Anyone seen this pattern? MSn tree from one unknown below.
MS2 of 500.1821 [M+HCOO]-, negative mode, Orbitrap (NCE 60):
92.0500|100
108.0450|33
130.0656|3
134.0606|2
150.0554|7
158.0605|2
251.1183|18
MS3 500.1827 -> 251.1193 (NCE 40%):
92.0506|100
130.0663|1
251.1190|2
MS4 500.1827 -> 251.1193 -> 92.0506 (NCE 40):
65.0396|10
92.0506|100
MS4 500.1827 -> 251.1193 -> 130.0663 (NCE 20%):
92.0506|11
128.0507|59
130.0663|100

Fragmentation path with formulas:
C28H26N3O6- -(C12H11NO5)-> C16H15N2O- -(C10H9NO)-> C6H6N-
C28H26N3O6- -(C12H11NO5)-> C16H15N2O- -(C7H7NO)-> C9H8N-
Molecular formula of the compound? C27H25N3O4. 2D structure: CC(=O)N1CC(C(=O)N2c3ccccc3CCC2C(=O)Nc2ccccc2)Oc2ccccc21.
